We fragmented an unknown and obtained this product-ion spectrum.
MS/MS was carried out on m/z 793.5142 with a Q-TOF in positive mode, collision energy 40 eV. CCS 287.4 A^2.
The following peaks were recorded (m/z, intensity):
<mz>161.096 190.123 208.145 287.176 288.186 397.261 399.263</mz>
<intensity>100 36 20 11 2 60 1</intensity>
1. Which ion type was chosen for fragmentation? [2M+H]+
2. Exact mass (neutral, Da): 396.2525
3. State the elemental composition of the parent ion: C46H65N8O4+
4. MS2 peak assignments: 397.261 C23H33N4O2+; 287.176 C17H23N2O2+; 208.145 C11H18N3O+; 190.123 C12H16NO+; 161.096 C11H13O+
5. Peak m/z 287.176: C17H23N2O2+
6. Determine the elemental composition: C23H32N4O2
7. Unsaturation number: 10
8. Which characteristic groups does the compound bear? lactam; secondary amine; benzene ring; pyrazole
9. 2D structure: Cc1nn(C)c(C)c1C1C(CNCc2cccc3c2OC(C)(C)C3)CC(=O)N1C
